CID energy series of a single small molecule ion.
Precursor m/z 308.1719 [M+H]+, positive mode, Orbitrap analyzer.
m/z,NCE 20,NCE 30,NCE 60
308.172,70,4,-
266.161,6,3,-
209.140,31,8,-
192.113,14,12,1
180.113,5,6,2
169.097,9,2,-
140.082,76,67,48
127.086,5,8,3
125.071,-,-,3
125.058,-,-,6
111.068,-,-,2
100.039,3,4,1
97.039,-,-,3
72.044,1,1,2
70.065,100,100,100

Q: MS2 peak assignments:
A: 209.140 C10H17N4O+, 192.113 C10H14N3O+, 140.082 C6H10N3O+, 70.065 C4H8N+
Q: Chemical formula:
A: C14H21N5O3
Q: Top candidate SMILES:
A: O=C(CNC(C)=O)N1CCC(Oc2ccc(N(C)C)nn2)C1
